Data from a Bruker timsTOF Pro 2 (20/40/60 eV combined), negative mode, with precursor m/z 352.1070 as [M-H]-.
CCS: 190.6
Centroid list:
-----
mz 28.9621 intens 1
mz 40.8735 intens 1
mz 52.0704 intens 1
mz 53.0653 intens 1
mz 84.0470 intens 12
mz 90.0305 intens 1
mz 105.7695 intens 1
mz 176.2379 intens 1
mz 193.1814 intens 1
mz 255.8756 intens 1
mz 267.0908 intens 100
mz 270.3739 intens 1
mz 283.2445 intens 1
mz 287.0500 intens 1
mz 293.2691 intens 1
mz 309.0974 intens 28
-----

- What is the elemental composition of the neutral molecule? C16H20ClN3O4
- Resolved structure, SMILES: C(N)(=O)C(C)(NC(=O)C1CC(O)CN1C(C)=O)c1cccc(Cl)c1
